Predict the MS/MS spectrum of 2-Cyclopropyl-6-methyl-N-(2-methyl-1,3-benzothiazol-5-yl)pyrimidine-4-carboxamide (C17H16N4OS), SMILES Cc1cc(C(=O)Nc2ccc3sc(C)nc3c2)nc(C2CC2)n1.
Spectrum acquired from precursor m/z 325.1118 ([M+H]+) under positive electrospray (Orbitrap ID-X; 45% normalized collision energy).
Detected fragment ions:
strong (>30%):
133.0757 [C8H9N2+], 135.0914 [C8H11N2+], 191.0272 [C9H7N2OS+]
medium (5-30%):
68.0490, 307.1020 [C17H15N4S+], 325.1125 [C17H17N4OS+]
weak (<5%):
241.0435, 258.0696
